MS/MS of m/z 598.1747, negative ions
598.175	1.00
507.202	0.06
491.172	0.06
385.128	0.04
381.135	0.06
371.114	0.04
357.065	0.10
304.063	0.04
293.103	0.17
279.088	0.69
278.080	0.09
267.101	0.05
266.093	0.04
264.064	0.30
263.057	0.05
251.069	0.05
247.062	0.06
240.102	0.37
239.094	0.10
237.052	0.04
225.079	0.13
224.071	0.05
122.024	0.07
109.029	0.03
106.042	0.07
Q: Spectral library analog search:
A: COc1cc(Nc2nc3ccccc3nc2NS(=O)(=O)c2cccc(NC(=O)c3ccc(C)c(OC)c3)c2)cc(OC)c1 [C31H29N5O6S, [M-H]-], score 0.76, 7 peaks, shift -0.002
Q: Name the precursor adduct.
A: [M-H]-
Q: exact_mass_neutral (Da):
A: 599.1839
Q: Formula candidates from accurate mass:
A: C29H34ClF4N3S2 (+0.2 ppm), C31H29N5O6S (-3.1 ppm), C28H31Cl2F4N5O (-3.7 ppm), C24H35ClN7O5PS (-4.5 ppm); 359 CHNOPSFCl formulas within 5 ppm
Q: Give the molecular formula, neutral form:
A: C31H29N5O6S
Q: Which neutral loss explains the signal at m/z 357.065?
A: C15H15NO2
Q: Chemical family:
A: Benzenoids > Benzene and substituted derivatives > Anilides
Q: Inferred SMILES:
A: COc1cc(Nc2nc3ccccc3nc2NS(=O)(=O)c2ccc(NC(=O)c3ccc(C)c(OC)c3)cc2)cc(OC)c1
Q: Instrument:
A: Orbitrap ID-X
Q: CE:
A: stepped or merged NCE 20/45/60
